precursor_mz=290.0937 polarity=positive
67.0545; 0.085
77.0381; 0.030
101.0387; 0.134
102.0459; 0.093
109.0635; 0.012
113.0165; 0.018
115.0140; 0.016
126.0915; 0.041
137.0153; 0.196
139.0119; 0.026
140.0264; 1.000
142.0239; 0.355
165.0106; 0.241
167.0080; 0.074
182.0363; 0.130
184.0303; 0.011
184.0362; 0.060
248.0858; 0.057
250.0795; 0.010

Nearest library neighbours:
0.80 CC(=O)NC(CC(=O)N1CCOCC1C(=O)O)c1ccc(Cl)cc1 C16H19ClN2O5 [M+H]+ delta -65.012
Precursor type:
[M+H-CH3OH]+
Possible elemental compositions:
C17H20ClNO3 (-1.7 ppm), C16H17F2N3S (+4.7 ppm), C15H19ClF3NO (+6.0 ppm), C13H16ClN7O (+6.7 ppm), C13H24ClN3S2 (+8.2 ppm); 51 CHNOPSFCl formulas within 10 ppm
MolecularFormula:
C17H20ClNO3
Formula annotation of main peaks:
182.0363 C9H9ClNO+; 165.0106 C9H6ClO+; 140.0264 C7H7ClN+; 137.0153 C8H6Cl+; 101.0387 C8H5+
Give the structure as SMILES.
COC(=O)CC(NC(=O)CC1C=CCC1)c1ccccc1Cl
Instrument:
Bruker timsTOF Pro 2
CE:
20/40/60 eV combined
Collision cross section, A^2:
160.2
